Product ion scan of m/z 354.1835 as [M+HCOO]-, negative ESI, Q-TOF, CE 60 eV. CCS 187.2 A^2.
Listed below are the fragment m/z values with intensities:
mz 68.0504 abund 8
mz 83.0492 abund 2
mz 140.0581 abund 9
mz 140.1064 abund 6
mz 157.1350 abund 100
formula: C16H24FN3O2
smiles: CCCNC(=O)C(CCC)NC(=O)NCc1ccc(F)cc1
name: 2-({[(4-fluorophenyl)methyl]carbamoyl}amino)-N-propylpentanamide
